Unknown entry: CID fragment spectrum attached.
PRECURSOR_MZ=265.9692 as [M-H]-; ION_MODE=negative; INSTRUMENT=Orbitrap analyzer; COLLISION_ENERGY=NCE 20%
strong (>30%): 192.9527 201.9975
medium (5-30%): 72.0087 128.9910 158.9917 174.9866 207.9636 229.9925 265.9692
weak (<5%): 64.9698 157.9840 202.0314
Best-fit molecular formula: C8H7ClFNO4S. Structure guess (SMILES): O=C(O)CNS(=O)(=O)c1ccc(F)cc1Cl.
